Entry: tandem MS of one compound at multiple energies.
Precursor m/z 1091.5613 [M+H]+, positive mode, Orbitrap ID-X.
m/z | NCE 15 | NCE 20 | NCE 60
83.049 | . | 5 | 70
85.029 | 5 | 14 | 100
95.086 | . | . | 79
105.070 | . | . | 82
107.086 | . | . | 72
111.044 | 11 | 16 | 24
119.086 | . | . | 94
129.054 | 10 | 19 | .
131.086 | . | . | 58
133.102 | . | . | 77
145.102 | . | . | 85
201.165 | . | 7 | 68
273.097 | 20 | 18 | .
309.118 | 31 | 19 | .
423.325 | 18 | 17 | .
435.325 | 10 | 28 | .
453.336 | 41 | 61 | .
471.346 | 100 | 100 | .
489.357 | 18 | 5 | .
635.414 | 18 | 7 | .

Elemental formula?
C53H86O23
What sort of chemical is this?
Lipids and lipid-like molecules / Prenol lipids
Any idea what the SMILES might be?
CC1OC(OC2C(OC(=O)C34CCC(C)(C)CC3C3=CCC5C6(C)CC(O)C(OC7OC(CO)C(O)C(O)C7O)C(C)(CO)C6CCC5(C)C3(C)CC4)OC(CO)C(O)C2O)C(O)C(O)C1OC1OCC(O)C(O)C1O
Compound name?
Polygalasaponin F
What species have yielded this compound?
Polygala japonica
